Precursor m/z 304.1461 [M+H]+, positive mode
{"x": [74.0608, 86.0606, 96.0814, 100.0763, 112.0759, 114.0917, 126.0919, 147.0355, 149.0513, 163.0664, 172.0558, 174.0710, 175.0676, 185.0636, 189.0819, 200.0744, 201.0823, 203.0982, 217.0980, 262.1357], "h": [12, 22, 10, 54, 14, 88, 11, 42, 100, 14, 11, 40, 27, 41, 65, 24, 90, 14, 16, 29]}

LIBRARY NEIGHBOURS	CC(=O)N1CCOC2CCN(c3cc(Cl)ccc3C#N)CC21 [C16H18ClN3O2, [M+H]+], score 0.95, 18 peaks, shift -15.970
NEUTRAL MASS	303.1383
CANDIDATE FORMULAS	C7H20F2N7O2P (+1.3 ppm), C16H18FN3O2 (+1.7 ppm), C8H22FN5O4S (+3.9 ppm), C8H23ClFN7S (-6.6 ppm), C12H24ClF2NO3 (-8.1 ppm); 28 CHNOPSFCl formulas within 10 ppm
FORMULA	C16H18FN3O2
GROUPS	amide, aniline nitrogen, nitrile, benzene ring, piperidine, morpholine, aryl fluoride
SMILES	CC(=O)N1CCOC2CCN(c3ccc(F)cc3C#N)CC21
INSTRUMENT	Bruker timsTOF Pro 2
COLLISION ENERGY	40 eV
CCS	164.3
